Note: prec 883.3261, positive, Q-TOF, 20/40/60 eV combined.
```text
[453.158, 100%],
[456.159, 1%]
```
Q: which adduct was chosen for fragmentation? [2M+Na]+. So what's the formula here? C21H26N4O4S.
